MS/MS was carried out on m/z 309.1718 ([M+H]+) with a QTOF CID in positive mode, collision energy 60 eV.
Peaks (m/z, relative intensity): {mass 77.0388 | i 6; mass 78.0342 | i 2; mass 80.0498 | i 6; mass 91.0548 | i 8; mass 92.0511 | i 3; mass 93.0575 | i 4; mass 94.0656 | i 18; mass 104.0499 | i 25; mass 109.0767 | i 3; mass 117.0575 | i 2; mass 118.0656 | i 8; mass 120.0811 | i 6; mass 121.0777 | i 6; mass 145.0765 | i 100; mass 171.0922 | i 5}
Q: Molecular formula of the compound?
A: C18H20N4O
Q: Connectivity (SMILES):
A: CC(C(=O)NCCn1cccc1)n1ccnc1-c1ccccc1
